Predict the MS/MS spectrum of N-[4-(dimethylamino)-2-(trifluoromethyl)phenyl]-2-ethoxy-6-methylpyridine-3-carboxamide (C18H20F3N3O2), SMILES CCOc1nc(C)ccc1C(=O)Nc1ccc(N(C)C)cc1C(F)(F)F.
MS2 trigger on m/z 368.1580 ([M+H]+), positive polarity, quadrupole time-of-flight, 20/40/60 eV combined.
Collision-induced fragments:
strong (>30%): 136.040 [C7H6NO2+] 164.071 [C9H10NO2+] 368.159 [C18H21F3N3O2+]
medium (5-30%): 108.045 [C6H6NO+] 190.072 [C8H9F3N2+] 300.116 [C16H15FN3O2+] 322.117 [C16H15F3N3O+] 340.128 [C16H17F3N3O2+] 348.152 [C18H20F2N3O2+] 353.135 [C17H18F3N3O2+]
weak (<5%): 80.050 [C5H6N+] 92.050 [C6H6N+] 120.045 [C7H6NO+] 138.057 [C7H8NO2+] 205.095 [C9H12F3N2+] 252.114 [C15H14N3O+] 328.147 [C18H19FN3O2+]
Ion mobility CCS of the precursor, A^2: 190.7
